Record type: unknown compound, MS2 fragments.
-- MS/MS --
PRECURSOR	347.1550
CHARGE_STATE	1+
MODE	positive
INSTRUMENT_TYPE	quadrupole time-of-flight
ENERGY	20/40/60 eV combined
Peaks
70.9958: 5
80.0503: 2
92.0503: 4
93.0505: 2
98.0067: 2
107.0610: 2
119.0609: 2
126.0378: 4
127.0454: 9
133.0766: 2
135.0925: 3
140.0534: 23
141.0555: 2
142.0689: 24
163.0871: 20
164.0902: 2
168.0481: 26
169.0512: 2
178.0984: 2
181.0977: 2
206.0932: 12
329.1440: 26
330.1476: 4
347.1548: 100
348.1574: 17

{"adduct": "[M+H]+", "neutral_mass": "346.1463", "neutral_losses": "H2O (water) to 329.1440", "formula": "C17H22N4O2S", "rdbe": "9", "groups": "amide, aniline nitrogen, pyridine, morpholine, thiazole", "smiles": "Cc1nc(C(C)C)sc1C(=O)Nc1ccc(N2CCOCC2)cn1"}
